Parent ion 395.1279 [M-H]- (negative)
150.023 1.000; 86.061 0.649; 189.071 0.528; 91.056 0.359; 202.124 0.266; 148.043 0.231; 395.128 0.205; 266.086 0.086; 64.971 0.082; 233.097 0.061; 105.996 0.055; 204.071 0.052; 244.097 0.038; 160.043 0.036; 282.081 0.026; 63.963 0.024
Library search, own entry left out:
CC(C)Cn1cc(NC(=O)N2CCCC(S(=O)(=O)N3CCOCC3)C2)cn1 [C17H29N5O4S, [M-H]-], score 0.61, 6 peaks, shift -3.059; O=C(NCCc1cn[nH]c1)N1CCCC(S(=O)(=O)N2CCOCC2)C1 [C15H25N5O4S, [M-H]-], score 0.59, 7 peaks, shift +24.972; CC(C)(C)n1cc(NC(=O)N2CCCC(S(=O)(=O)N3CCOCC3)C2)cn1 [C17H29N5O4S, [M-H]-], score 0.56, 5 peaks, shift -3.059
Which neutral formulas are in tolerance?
C18H24N2O6S (-0.8 ppm), C19H17FN6O3 (+1.4 ppm), C17H25N4O3PS (-8.4 ppm); 161 CHNOPSFCl formulas within 10 ppm
Anyone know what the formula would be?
C18H24N2O6S
Which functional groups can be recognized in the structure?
carboxylic acid; amide; sulfonamide; benzene ring; piperidine; morpholine
2D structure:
O=C(O)c1ccc(CC(=O)N2CCCC(S(=O)(=O)N3CCOCC3)C2)cc1
Name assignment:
4-{2-[3-(morpholine-4-sulfonyl)piperidin-1-yl]-2-oxoethyl}benzoic acid
Instrument:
Bruker timsTOF Pro 2
Collision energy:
40 eV
CCS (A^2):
185.9
